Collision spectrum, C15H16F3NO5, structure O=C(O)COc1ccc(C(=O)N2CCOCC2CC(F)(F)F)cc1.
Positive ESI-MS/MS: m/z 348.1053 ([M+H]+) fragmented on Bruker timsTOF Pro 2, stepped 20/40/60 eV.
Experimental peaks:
93.0339 10
109.0288 2
121.0290 64
179.0345 100
348.1057 60
CCS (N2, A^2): 174.4
